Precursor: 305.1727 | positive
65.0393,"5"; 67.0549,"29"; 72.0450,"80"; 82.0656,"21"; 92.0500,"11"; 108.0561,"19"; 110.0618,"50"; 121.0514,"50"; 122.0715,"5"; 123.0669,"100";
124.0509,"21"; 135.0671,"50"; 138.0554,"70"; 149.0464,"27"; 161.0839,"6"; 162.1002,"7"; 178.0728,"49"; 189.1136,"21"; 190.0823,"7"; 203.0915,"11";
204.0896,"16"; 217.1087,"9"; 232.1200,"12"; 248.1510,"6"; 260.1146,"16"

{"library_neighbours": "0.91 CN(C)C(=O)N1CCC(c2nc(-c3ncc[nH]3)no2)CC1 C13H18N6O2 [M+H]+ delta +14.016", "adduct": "[M+H]+", "formula": "C14H20N6O2", "fragments": "123.0669 C5H7N4+; 110.0618 C6H8NO+; 72.0450 C3H6NO+", "smiles": "CN(C)C(=O)N1CCC(c2nc(-c3nccn3C)no2)CC1", "instrument": "Bruker timsTOF Pro 2", "collision_energy": "40 eV", "ccs": "165.1"}
